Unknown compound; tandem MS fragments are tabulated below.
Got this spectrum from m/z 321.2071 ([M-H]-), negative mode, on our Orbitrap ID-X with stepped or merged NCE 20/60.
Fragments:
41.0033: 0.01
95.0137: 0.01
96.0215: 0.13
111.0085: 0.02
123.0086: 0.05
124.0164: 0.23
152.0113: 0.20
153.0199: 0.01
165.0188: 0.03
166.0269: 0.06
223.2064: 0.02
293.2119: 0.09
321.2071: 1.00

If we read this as [M-H]-, the neutral should be 321.2071 + 1.0073 = 322.2144 Da.
5 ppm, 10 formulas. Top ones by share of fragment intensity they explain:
C19H30O4 -0.1 ppm, 99%
C17H32F2OS +0.6 ppm, 82%
C12H30N6O2S -2.2 ppm, 28%
C13H31N4O3P +3.1 ppm, 16%
C12H27FN6O3 +4.7 ppm, 43%
No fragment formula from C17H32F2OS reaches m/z 96.0215, yet C19H30O4 explains it as C5H4O2-.
Taking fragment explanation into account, C19H30O4 ranks highest (-0.1 ppm; RDBE 5).
Candidate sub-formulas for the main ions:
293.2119 C18H29O3-, loss of carbon monoxide (CO)
166.0269 C8H6O4-, loss of C11H23
165.0188 C8H5O4-, loss of C11H24
152.0113 C7H4O4-, loss of C12H25
124.0164 C6H4O3-, loss of C13H25O
123.0086 C6H3O3-, loss of C13H26O
96.0215 C5H4O2-, loss of C14H25O2
Which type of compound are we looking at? Organic oxygen compounds > Organooxygen compounds
The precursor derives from Rapanone (C19H30O4), SMILES CCCCCCCCCCCCCC1=C(O)C(=O)C=C(O)C1=O.
